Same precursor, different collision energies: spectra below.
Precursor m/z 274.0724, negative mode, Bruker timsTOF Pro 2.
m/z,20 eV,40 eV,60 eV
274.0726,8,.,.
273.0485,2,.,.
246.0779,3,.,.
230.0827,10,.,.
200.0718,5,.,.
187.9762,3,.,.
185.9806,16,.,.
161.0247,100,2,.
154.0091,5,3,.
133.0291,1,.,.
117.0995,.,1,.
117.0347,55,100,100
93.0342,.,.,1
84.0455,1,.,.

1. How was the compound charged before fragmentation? [M-H]-
2. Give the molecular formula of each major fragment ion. 117.0347 C8H5O-
3. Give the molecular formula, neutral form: C14H13NO5
4. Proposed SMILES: O=C(O)C1COCCN1C(=O)c1coc2ccccc12
